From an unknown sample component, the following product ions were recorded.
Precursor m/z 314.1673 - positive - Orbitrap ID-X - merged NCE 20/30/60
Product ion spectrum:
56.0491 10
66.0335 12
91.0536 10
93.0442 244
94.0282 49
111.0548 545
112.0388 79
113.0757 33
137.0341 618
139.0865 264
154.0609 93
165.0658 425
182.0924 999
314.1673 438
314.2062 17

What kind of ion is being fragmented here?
[M+H]+
Monoisotopic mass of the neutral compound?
313.1602
Ion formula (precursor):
C15H22F2N3O2+
Assigned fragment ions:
182.0924 C8H12N3O2+; 165.0658 C8H9N2O2+; 139.0865 C7H11N2O+; 137.0341 C6H5N2O2+; 111.0548 C5H7N2O+
m/z 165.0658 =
C8H9N2O2+
What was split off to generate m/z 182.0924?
C7H10F2
Predicted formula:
C15H21F2N3O2
Ring/double-bond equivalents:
6
Functional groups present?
urea; pyridine
Report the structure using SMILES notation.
CCOc1cccc(NC(=O)NC2(C)CCC(F)(F)CC2)n1
